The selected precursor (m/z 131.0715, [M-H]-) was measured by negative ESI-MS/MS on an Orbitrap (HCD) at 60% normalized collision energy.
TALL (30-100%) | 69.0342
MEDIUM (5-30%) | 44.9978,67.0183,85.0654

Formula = C6H12O3
Fragments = 85.0654 C5H9O-, 69.0342 C4H5O-, 67.0183 C4H3O-, 44.9978 CHO2-
Neutral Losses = CH2O2 (formic acid (or H2O + CO)) to 85.0654
Class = Fatty Acyls / Fatty acids and conjugates
Groups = carboxylic acid, alcohol
Smiles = CC(C)CC(O)C(=O)O
Name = (R)-2-Hydroxy-4-methylpentanoic acid
